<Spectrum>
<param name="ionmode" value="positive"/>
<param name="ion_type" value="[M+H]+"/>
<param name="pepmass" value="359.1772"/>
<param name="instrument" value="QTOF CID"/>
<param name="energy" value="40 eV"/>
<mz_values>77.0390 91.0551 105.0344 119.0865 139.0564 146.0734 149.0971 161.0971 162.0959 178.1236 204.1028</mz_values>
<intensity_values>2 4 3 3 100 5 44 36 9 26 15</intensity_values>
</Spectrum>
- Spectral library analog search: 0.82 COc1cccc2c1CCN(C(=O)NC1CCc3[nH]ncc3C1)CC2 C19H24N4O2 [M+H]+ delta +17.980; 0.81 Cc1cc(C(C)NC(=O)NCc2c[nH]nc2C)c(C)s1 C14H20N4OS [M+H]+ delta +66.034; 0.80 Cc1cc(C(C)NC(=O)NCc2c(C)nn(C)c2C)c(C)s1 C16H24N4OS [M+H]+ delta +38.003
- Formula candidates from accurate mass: C20H23FN2O3 (+1.8 ppm), C28H22 (-6.2 ppm), C12H24F2N4O6 (+9.9 ppm); 67 CHNOPSFCl formulas within 10 ppm
- Neutral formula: C20H23FN2O3
- Molecular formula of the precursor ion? C20H24FN2O3+
- Structure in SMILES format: COc1ccc2c(c1)CCN(C(=O)NCc1ccc(OC)c(F)c1)CC2
- Name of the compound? N-[(3-fluoro-4-methoxyphenyl)methyl]-7-methoxy-2,3,4,5-tetrahydro-1H-3-benzazepine-3-carboxamide
